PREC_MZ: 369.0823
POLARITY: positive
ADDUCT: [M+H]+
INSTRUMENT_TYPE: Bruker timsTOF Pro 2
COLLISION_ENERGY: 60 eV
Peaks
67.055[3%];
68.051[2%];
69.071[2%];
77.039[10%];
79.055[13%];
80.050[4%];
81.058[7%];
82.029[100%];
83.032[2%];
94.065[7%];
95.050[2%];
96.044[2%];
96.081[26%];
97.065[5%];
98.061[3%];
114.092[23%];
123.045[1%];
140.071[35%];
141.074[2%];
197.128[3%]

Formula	C16H21BrN2O3
Fragments	140.071 C7H10NO2+; 96.081 C6H10N+; 82.029 C4H4NO+
Diagnostic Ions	77.039 = phenyl
Smiles	CC(CNC(=O)N1CC2CCC(C1)O2)Oc1ccccc1Br
Name	N-[2-(2-bromophenoxy)propyl]-8-oxa-3-azabicyclo[3.2.1]octane-3-carboxamide
